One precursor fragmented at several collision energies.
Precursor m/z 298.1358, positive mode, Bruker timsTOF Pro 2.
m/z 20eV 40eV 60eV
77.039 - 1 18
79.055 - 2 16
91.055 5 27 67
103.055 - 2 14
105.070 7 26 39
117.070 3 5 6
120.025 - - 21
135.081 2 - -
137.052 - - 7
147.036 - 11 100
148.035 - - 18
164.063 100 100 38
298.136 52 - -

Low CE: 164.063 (C8H7FN3+) most intense. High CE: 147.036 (C8H4FN2+) most intense.
ADDUCT: [M+H]+
FRAGMENTS: 164.063 C8H7FN3+; 147.036 C8H4FN2+; 105.070 C8H9+; 103.055 C8H7+; 91.055 C7H7+; 79.055 C6H7+; 77.039 C6H5+
FORMULA: C17H16FN3O
SMILES: OCCC(Nc1ncnc2ccc(F)cc12)c1ccccc1
NAME: (3R)-3-[(6-fluoroquinazolin-4-yl)amino]-3-phenylpropan-1-ol
